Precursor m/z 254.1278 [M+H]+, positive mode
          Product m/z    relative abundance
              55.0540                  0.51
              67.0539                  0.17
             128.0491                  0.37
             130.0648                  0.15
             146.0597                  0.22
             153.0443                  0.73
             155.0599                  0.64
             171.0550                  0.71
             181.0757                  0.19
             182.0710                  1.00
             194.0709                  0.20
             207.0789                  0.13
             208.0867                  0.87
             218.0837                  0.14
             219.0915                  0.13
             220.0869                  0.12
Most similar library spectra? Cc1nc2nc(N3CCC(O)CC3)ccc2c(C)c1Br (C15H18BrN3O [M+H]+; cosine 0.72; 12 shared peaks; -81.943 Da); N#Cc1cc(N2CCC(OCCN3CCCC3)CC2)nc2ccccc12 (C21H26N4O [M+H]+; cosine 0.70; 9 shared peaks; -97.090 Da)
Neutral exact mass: 253.1215
Candidate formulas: C10H15F4N3 (+1.2 ppm), C7H19N5O3S (-1.3 ppm), C8H12FN9 (+2.2 ppm), C15H15N3O (-3.9 ppm); 5 CHNOPSFCl formulas within 5 ppm
Proposed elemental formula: C15H15N3O
Interpreted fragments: 208.0867 C13H10N3+; 194.0709 C12H8N3+; 182.0710 C11H8N3+; 181.0757 C12H9N2+; 155.0599 C10H7N2+; 153.0443 C10H5N2+; 128.0491 C9H6N+; 55.0540 C4H7+
m/z 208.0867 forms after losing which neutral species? C2H6O
List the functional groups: alcohol; nitrile; benzene ring; pyridine; piperidine
What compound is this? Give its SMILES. C1CC(O)CCN1c1nc2ccccc2cc1C#N
MS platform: Orbitrap ID-X
Which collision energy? 60% (normalized)
